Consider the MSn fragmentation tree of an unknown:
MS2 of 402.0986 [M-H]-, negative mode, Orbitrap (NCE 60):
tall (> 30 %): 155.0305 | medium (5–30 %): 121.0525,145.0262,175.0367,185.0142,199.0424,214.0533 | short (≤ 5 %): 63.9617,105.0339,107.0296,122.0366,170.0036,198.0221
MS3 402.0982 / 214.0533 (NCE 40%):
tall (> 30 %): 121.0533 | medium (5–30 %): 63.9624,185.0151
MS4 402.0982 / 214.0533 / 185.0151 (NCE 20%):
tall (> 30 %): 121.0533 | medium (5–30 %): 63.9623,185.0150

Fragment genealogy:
C18H19F3NO4S-, minus C9H7F3O gives C9H12NO3S-, minus C2H5 gives C7H7NO3S-
formula	C18H20F3NO4S
smiles	CCOc1ccc(S(=O)(=O)NCC(O)c2ccc(C(F)(F)F)cc2)cc1C
